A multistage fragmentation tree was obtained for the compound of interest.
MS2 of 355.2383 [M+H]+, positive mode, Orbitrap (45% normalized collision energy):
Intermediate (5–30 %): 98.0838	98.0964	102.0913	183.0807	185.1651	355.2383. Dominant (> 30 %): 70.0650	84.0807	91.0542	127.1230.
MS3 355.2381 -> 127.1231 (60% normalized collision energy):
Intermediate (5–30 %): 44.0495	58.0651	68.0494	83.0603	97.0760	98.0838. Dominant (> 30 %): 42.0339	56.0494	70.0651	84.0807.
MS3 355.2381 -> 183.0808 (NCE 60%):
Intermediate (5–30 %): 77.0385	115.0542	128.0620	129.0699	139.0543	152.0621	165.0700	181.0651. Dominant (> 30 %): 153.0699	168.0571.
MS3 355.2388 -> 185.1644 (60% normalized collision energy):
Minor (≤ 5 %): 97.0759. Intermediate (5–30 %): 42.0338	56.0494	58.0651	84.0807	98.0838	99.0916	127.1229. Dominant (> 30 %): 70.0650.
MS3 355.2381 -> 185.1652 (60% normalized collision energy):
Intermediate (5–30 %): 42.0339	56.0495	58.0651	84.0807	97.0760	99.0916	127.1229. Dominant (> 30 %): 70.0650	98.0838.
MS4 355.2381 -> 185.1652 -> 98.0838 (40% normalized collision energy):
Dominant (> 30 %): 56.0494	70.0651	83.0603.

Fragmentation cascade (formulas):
C22H31N2O2+ -(C15H16O2)-> C7H15N2+
C22H31N2O2+ -(C9H20N2O)-> C13H11O+
C22H31N2O2+ -(C12H10O)-> C10H21N2O+ -(C5H11O)-> C5H10N2+
FORMULA: C22H30N2O2
SMILES: OCCCN1CCN(CCCOc2ccccc2-c2ccccc2)CC1
